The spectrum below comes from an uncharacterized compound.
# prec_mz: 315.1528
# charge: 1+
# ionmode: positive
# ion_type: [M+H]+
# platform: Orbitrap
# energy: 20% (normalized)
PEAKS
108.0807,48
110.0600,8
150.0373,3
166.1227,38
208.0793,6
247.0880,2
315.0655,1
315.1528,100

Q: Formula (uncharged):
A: C18H22N2OS
Q: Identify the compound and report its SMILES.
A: CCCCOc1ccc(NC(=S)Nc2ccc(C)cc2)cc1
